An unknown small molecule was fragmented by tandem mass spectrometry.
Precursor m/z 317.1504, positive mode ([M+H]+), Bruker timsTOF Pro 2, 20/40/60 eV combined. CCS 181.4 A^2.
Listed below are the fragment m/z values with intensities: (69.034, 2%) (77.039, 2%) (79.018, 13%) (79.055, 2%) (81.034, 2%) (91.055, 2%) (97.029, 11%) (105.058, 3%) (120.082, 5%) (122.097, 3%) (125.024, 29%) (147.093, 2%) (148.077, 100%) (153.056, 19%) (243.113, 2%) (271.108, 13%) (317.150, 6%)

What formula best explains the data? C17H20N2O4. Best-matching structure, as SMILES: CCOC(=O)c1ccc(CNC(=O)c2ccc(N(C)C)cc2)o1. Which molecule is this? ethyl 5-({[4-(dimethylamino)phenyl]formamido}methyl)furan-2-carboxylate.
